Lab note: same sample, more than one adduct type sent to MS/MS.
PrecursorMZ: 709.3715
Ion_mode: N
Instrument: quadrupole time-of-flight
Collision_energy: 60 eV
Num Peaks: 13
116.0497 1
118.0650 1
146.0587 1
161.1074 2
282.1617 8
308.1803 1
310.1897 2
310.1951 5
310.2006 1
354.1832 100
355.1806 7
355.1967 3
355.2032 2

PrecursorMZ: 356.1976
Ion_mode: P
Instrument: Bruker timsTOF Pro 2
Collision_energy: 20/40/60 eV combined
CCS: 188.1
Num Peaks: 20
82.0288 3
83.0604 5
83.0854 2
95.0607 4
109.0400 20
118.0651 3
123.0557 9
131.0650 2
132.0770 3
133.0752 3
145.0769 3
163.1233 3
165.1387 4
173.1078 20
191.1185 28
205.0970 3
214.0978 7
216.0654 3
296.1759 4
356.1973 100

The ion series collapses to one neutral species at 355.1894 from 709.3715 as [2M-H]-; 355.1903 from 356.1976 as [M+H]+.
{"formula": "C20H25N3O3", "fragments": "from the [2M-H]- precursor, 354.1832 C20H24N3O3-, 310.1951 C19H24N3O-, 282.1617 C17H20N3O-", "name": "3-[4-(3-cyclohexyl-1-methyl-1H-pyrazole-4-amido)phenyl]propanoic acid", "smiles": "Cn1cc(C(=O)Nc2ccc(CCC(=O)O)cc2)c(C2CCCCC2)n1"}
